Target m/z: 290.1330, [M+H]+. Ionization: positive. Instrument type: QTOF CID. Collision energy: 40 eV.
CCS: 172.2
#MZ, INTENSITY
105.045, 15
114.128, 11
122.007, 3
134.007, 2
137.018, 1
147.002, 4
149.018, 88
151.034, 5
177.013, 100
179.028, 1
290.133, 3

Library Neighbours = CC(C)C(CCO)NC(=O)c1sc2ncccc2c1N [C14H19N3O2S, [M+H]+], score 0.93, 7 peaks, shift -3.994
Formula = C15H19N3OS
Fragments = 177.013 C8H5N2OS+; 149.018 C7H5N2S+; 114.128 C7H16N+
Smiles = CCC1CCN(C(=O)c2sc3ncccc3c2N)CC1
Name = 2-(4-ethylpiperidine-1-carbonyl)thieno[2,3-b]pyridin-3-amine
